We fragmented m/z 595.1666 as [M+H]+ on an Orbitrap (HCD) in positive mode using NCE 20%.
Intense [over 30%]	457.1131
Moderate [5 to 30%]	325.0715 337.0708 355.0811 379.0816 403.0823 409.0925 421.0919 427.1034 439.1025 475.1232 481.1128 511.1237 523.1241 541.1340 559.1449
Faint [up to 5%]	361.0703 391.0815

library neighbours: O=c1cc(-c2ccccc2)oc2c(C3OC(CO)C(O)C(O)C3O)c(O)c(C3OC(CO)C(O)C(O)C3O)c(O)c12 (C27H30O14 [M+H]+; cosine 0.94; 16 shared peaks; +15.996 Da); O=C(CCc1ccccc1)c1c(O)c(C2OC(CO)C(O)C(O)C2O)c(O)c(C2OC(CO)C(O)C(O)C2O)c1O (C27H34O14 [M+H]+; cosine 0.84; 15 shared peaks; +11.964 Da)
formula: C27H30O15
precursor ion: C27H31O15+
fragments: 481.1128 C25H21O10+; 475.1232 C23H23O11+; 457.1131 C23H21O10+; 439.1025 C23H19O9+; 427.1034 C22H19O9+; 409.0925 C22H17O8+; 379.0816 C21H15O7+; 355.0811 C19H15O7+
class: Isoflavonoid C-glycosides
np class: Shikimates and Phenylpropanoids / Isoflavonoids
smiles: O=c1c(-c2ccc(O)cc2)coc2c(C3OC(CO)C(O)C(O)C3O)c(O)c(C3OC(CO)C(O)C(O)C3O)c(O)c12
name: Paniculatin
